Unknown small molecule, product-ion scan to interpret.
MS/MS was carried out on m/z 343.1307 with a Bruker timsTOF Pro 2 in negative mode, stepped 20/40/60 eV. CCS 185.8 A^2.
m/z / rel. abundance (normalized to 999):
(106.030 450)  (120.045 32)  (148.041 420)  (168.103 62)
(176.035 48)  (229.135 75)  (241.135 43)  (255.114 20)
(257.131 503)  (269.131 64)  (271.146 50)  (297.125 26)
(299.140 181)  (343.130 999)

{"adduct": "[M-H]-", "neutral_losses": "CO2 (carbon dioxide) to 299.140", "formula": "C18H20N2O5", "smiles": "O=C1COc2cc(C(=O)N3C(C(=O)O)CC4CCCCC43)ccc2N1"}
